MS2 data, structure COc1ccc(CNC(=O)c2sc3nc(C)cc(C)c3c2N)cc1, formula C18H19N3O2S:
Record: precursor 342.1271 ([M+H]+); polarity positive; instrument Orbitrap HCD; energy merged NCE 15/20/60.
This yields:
mz[177.0483]=100 C9H9N2S+;mz[342.1270]=84 C18H20N3O2S+;mz[121.0647]=37 C8H9O+;mz[205.0433]=31 C10H9N2OS+;mz[150.0372]=26;mz[176.0405]=8 C9H8N2S+;mz[133.0759]=6;mz[178.0560]=3 C9H10N2S+
